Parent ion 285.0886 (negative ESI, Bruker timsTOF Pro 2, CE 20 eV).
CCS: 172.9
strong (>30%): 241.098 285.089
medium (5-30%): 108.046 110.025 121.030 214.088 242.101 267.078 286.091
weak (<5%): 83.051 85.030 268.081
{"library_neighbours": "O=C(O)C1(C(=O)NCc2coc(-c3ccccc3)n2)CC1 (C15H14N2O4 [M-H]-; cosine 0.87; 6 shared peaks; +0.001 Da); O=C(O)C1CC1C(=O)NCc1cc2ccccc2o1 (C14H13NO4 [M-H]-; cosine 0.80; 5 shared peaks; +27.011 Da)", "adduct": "[M-H]-", "candidate_formulas": "C8H14N8O2S (-0.6 ppm), C15H14N2O4 (+1.8 ppm), C9H15N6O3P (+5.4 ppm), C9H23N2O2PS2 (+7.1 ppm), C10H20FO6P (-8.0 ppm); 40 CHNOPSFCl formulas within 10 ppm", "formula": "C15H14N2O4", "fragments": "267.078 C15H11N2O3-, 241.098 C14H13N2O2-, 214.088 C13H12NO2-, 110.025 C5H4NO2-, 108.046 C6H6NO-", "neutral_losses": "H2O (water) to 267.078; CO2 (carbon dioxide) to 241.098", "smiles": "O=C(O)C1CC1C(=O)NCc1coc(-c2ccccc2)n1"}
